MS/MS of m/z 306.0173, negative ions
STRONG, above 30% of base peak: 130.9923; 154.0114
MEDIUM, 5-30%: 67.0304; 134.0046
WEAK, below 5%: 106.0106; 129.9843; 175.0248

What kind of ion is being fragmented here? [M-H]-. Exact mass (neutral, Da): 307.0238. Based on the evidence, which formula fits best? C10H8F3N3O3S. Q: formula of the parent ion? C10H7F3N3O3S-. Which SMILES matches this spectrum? O=S(=O)(Nc1cc(C(F)(F)F)ccc1O)c1cn[nH]c1. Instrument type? Bruker timsTOF Pro 2. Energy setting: 40 eV. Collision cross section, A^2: 155.3.
